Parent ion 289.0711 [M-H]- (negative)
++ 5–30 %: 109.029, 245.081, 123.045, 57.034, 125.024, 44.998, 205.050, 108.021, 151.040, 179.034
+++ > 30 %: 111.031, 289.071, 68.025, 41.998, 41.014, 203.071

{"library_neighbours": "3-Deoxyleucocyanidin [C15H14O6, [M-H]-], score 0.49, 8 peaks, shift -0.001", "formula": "C15H14O6", "fragments": "245.081 C14H13O4-; 203.071 C12H11O3-; 109.029 C6H5O2-", "class": "Flavonoids / Flavans", "np_class": "Shikimates and Phenylpropanoids; Flavonoids; Flavan-3-ols", "groups": "phenol, alcohol, benzene ring", "smiles": "Oc1cc(O)c2c(c1)OC(c1ccc(O)c(O)c1)C(O)C2", "name": "(+)-catechin", "instrument": "Orbitrap ID-X, MSn scans merged into one pseudo-MS2", "collision_energy": "NCE 20/30/40/60 merged"}
